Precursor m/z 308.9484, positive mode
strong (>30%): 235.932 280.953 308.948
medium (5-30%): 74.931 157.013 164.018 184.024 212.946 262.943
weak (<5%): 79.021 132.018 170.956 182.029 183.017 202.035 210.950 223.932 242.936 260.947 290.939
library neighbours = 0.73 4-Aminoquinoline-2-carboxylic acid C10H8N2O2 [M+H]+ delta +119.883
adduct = [M+H]+
formula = C9H4BrF3N2O2
smiles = O=C(O)c1cn2cc(Br)cc(C(F)(F)F)c2n1
instrument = Orbitrap ID-X
collision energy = NCE 60%
